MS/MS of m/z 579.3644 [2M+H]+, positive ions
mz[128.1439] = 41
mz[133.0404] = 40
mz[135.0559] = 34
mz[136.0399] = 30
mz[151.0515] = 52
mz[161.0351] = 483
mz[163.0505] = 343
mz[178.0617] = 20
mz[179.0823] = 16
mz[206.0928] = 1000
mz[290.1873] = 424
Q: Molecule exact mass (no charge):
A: 289.1790
Q: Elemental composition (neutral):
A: C16H23N3O2
Q: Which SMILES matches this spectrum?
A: CCC(CC)CN(CC)C(=O)c1cnc2onc(C)c2c1
Q: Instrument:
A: Bruker timsTOF Pro 2
Q: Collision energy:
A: 60 eV
Q: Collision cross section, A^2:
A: 241.1
